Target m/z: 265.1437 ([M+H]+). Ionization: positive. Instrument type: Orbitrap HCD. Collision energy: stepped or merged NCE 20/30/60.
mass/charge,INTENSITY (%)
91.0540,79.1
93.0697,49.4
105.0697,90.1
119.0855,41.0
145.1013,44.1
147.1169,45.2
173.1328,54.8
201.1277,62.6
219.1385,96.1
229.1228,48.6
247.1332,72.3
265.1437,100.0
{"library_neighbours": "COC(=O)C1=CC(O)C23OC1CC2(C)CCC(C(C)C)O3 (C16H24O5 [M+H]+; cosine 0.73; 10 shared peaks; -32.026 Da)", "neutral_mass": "264.1362", "candidate_formulas": "C15H20O4 (+1.0 ppm), C8H20N6O2S (-1.6 ppm), C12H21FO5 (-3.3 ppm); 8 CHNOPSFCl formulas within 5 ppm", "formula": "C15H20O4", "class": "Terpene lactones", "np_class": "Terpenoids / Sesquiterpenoids / Secogermacrane sesquiterpenoids", "smiles": "C=C1C(=O)OCC1CC=C(C)CC1CC(C)C(=O)O1", "name": "(4R)-3-methylidene-4-[(E)-3-methyl-4-(4-methyl-5-oxooxolan-2-yl)but-2-enyl]oxolan-2-one", "main_family": "Asteraceae"}
